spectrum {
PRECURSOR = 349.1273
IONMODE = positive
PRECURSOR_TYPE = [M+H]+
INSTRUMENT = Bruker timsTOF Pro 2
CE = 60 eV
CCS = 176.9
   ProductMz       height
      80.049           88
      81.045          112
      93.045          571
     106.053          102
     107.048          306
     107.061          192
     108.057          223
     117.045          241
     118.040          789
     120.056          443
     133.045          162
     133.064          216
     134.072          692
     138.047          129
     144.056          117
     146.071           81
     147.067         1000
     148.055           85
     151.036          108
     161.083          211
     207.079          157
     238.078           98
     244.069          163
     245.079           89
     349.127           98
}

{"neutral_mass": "348.1198", "precursor_ion": "C17H16F3N4O+", "fragments": "161.083 C8H9N4+, 133.064 C9H9O+, 120.056 C6H6N3+, 118.040 C6H4N3+, 107.048 C7H7O+", "formula": "C17H15F3N4O", "rdbe": "11", "groups": "aniline nitrogen; benzene ring; morpholine; pyrimidine; trifluoromethyl", "smiles": "C1CN(c2ncnc3[nH]ccc23)CC(c2ccccc2C(F)(F)F)O1"}
